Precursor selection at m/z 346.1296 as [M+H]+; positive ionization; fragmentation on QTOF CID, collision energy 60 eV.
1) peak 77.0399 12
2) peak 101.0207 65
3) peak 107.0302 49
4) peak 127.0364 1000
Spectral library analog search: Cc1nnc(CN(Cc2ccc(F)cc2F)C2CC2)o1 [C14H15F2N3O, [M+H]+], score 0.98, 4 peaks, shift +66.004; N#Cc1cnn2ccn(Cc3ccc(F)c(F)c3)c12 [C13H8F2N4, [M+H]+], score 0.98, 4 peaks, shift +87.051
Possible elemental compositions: C12H25Cl2N3O4 (+0.3 ppm), C9H21F2N7OS2 (+1.8 ppm), C16H21F2NO3S (+3.8 ppm); 62 CHNOPSFCl formulas within 10 ppm
Molecular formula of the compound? C16H21F2NO3S
Peak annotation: 127.0364 C7H5F2+
What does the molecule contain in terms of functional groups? amide, sulfone, benzene ring, aryl fluoride
Translate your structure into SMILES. CC(C(=O)N(Cc1c(F)cccc1F)C1CCCC1)S(C)(=O)=O
State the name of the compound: N-cyclopentyl-N-[(2,6-difluorophenyl)methyl]-2-methanesulfonylpropanamide
